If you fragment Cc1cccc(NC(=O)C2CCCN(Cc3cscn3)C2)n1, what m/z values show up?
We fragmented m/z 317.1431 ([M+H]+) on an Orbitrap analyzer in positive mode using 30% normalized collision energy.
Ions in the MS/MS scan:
98.0056 | 15%,
109.0757 | 78%,
116.0162 | 19%,
189.1386 | 24%,
203.1178 | 12%,
209.0745 | 100%,
317.1436 | 13%
